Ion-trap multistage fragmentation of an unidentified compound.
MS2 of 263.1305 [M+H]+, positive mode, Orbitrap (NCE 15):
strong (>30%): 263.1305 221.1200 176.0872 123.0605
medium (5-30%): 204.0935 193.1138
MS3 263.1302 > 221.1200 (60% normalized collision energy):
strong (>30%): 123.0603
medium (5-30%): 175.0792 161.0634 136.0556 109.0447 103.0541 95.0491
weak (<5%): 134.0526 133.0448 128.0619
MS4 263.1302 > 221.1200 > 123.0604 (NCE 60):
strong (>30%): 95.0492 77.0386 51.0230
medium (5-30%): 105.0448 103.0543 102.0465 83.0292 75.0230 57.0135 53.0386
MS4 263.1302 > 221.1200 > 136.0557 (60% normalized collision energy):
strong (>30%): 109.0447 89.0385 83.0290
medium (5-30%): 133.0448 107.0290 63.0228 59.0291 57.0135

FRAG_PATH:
C13H16FN4O+ -(C2H2O)-> C11H14FN4+ -(C3H6N4)-> C8H8F+
Formula: C13H15FN4O
Smiles: CC(=O)NCc1cn(Cc2cc(C)ccc2F)nn1
